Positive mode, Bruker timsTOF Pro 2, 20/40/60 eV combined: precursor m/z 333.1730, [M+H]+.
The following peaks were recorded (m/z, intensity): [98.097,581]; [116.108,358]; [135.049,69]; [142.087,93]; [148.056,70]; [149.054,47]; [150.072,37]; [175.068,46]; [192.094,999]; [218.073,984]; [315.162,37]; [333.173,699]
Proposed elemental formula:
C17H21FN4O2
In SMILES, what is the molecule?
CC(O)C1CCCN1C(=O)Nc1cc(-c2ccc(F)cc2)n(C)n1
Compound:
(2S)-N-[5-(4-fluorophenyl)-1-methyl-1H-pyrazol-3-yl]-2-(1-hydroxyethyl)pyrrolidine-1-carboxamide
